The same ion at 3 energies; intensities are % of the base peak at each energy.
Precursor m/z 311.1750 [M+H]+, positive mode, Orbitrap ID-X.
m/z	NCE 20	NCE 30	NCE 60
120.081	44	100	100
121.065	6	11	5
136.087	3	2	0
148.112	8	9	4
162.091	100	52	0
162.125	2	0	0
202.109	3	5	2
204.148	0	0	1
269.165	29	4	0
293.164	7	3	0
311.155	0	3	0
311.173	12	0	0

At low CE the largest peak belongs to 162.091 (C10H12NO+); by high CE, 120.081 (C8H10N+) is largest.
So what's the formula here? C19H22N2O2. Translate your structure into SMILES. CC(=O)Nc1ccc(Cc2ccc(C)c(NC(C)=O)c2)cc1C. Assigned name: N-{4-[3-(acetylamino)-4-methylbenzyl]-2-methylphenyl}acetamide.
